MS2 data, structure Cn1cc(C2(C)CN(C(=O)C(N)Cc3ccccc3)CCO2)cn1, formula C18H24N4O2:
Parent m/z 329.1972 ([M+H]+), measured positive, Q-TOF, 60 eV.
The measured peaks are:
# big peaks
103.0549 [C8H7+], 120.0817 [C8H10N+]
# mid-size peaks
77.0389 [C6H5+], 91.0548 [C7H7+], 95.0608 [C5H7N2+], 136.0875 [C7H10N3+], 137.0955
